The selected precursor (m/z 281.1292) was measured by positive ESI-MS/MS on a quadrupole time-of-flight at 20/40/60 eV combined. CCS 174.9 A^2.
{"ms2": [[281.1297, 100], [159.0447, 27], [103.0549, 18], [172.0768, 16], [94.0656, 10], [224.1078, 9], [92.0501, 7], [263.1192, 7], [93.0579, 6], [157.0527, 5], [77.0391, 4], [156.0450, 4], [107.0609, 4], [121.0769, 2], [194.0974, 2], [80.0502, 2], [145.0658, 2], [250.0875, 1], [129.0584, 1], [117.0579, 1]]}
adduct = [M+H]+
neutral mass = 280.1212
precursor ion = C17H17N2O2+
fragments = 172.0768 C11H10NO+, 159.0447 C10H7O2+, 103.0549 C8H7+
diagnostic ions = 77.0391 = phenyl
formula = C17H16N2O2
rdbe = 11
groups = amide, benzene ring, pyridine, furan
smiles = Cc1ccc2oc(C(=O)N(C)Cc3cccnc3)cc2c1
